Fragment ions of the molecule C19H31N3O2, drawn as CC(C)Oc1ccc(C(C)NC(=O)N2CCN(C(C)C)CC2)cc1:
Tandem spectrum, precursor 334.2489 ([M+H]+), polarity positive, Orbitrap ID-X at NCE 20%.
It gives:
BEGIN PEAKS
129.1384 ... 100 (C7H17N2+)
163.1116 ... 15 (C11H15O+)
121.0646 ... 9 (C8H9O+)
END PEAKS
